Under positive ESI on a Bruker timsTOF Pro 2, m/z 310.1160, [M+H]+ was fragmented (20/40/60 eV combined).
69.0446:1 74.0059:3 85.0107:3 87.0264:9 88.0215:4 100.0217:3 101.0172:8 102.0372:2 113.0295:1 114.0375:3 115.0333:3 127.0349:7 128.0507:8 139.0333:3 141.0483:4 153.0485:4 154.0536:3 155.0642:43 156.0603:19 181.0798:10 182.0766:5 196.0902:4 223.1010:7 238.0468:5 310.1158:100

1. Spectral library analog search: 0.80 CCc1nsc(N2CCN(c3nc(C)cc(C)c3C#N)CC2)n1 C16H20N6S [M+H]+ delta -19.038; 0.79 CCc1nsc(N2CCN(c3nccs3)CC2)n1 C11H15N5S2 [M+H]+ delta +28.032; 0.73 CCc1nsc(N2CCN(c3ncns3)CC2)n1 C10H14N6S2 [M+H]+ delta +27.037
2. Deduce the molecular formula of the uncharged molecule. C13H19N5S2
3. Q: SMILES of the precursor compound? CCc1nsc(N2CCN(c3nc(C)c(C)s3)CC2)n1
